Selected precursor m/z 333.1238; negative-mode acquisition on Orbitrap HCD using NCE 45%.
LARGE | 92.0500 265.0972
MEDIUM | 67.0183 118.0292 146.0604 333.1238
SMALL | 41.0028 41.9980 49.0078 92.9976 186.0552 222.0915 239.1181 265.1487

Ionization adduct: [M-H]-. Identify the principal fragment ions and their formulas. 265.0972 C16H13N2O2-; 92.0500 C6H6N-; 67.0183 C4H3O-. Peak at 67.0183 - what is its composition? C4H3O-. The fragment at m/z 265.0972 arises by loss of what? C4H4O. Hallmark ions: 41.9980 = cyanate. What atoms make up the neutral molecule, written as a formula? C20H18N2O3. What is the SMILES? Cc1cc(C)cc(NC(=O)c2ccc(NC(=O)c3ccco3)cc2)c1. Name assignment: N-{4-[(3,5-dimethylanilino)carbonyl]phenyl}-2-furamide.
